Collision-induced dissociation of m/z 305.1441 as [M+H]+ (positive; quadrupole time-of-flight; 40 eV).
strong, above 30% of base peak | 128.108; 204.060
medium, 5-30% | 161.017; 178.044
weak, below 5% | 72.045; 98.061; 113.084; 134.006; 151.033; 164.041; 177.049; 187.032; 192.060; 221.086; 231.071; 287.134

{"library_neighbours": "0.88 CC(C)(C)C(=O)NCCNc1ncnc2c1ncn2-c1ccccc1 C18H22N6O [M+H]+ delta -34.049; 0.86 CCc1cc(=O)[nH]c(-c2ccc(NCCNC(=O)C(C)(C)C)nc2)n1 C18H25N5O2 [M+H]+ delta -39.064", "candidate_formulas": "C9H19F3N4O4 (+3.2 ppm), C15H20N4OS (+3.4 ppm), C13H22FN2O3P (+5.3 ppm), C17H21ClN2O (+8.5 ppm), C8H21FN4O7 (-8.6 ppm); 33 CHNOPSFCl formulas within 10 ppm", "formula": "C15H20N4OS", "smiles": "CC(C)(C)C(=O)NCCNc1cncc(-c2cccs2)n1", "name": "2,2-dimethyl-N-(2-{[6-(thiophen-2-yl)pyrazin-2-yl]amino}ethyl)propanamide"}
